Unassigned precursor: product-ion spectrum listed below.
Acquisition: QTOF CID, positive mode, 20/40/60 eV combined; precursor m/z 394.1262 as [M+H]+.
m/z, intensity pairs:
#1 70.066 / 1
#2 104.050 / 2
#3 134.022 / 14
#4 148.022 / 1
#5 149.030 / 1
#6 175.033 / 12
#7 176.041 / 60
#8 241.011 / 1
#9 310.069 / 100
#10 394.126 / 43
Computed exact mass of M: 393.1181
Precursor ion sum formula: C18H24N3O3S2+
Note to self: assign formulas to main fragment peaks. 310.069 C13H16N3O2S2+, 176.041 C9H8N2S+, 175.033 C9H7N2S+
Formula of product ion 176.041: C9H8N2S+
The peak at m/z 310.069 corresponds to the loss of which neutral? C5H8O
Candidate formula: C18H23N3O3S2
RDBE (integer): 9
Moieties: amide; sulfonamide; benzene ring; pyrrolidine; thiazole
Suggested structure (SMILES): CCCCC(=O)Nc1nc(-c2ccc(S(=O)(=O)N3CCCC3)cc2)cs1
